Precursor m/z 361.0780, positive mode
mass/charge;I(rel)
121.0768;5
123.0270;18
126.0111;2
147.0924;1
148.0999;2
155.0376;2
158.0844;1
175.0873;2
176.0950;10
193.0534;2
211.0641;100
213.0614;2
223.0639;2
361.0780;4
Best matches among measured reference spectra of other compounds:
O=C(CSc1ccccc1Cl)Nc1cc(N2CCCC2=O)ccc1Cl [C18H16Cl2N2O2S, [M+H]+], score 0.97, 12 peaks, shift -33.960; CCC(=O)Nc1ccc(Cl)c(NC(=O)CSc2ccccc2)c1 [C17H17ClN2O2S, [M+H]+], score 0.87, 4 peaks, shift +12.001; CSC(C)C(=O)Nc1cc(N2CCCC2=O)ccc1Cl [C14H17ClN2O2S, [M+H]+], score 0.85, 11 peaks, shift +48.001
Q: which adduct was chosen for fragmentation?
[M+H]+
What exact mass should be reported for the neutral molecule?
360.0699
Candidate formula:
C18H17ClN2O2S
Suggested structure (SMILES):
O=C(CSc1ccccc1)Nc1cc(N2CCCC2=O)ccc1Cl
Which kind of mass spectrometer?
Bruker timsTOF Pro 2
Collision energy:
stepped 20/40/60 eV
CCS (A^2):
183.4
